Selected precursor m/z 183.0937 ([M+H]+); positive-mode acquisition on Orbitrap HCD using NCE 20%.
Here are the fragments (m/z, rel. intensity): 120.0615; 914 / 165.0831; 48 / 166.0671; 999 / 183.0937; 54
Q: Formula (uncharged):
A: C6H12F2N2O2
Q: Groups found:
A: carboxylic acid, primary amine
Q: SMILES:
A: NCCCC(N)(C(=O)O)C(F)F
Q: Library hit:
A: Eflornithine
